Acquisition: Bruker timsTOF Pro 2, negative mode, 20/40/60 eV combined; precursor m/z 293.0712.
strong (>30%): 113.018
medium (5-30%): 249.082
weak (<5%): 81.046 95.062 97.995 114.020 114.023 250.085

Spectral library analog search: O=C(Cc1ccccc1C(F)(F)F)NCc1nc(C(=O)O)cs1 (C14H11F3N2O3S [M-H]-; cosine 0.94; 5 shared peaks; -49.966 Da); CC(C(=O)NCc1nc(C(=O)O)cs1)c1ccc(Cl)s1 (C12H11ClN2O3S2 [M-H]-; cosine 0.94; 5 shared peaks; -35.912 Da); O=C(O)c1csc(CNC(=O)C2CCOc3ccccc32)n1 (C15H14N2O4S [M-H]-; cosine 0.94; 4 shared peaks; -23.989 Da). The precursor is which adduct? [M-H]-. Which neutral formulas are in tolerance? C12H14N4O3S (-0.6 ppm), C12H20ClO4P (-1.0 ppm), C13H20Cl2O3 (-1.6 ppm), C10H19N2O4PS (-6.3 ppm), C12H14F4N2S (-9.9 ppm); 51 CHNOPSFCl formulas within 10 ppm. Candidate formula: C12H14N4O3S. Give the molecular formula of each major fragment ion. 249.082 C11H13N4OS-, 113.018 C4H5N2S-, 95.062 C5H7N2-. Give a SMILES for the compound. Cc1cc(C)n(CC(=O)NCc2nc(C(=O)O)cs2)n1. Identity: 2-{[2-(3,5-dimethyl-1H-pyrazol-1-yl)acetamido]methyl}-1,3-thiazole-4-carboxylic acid.
